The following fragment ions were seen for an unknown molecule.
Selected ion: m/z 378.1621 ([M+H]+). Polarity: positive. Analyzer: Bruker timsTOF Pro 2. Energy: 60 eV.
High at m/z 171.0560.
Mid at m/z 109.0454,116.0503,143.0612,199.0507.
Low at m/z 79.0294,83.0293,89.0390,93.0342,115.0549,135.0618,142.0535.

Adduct [M+H]+ -> M = 378.1621 - 1.0073 = 377.1548 Da
Formula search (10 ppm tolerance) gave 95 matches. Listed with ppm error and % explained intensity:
C17H23F4N3S -0.2 ppm, 100%
C15H20FN9S +0.5 ppm, 100%
C22H20FN3O2 +2.3 ppm, 100%
While C22H20FN3O2 and C17H23F4N3S explain an equal share of the peaks, the assignment goes to C22H20FN3O2 (+2.3 ppm, RDBE 14).
With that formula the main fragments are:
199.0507 C11H7N2O2+, loss of C11H14FN
135.0618 C9H8F+, loss of C13H13N3O2
109.0454 C7H6F+, loss of C15H15N3O2; fluorobenzyl
89.0390 C7H5+, loss of C15H16FN3O2
79.0294 C4H3N2+, loss of C18H18FNO2
Proposed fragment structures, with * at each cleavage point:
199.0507 *C(=O)c1cccc(Oc2cnccn2)c1
135.0618 *CC(*)Cc1cccc(F)c1
109.0454 *Cc1cccc(F)c1
89.0390 *Cc1cccc(*)c1
The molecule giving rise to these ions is O=C(c1cccc(Oc2cnccn2)c1)N1CCCC1Cc1cccc(F)c1 (C22H20FN3O2).
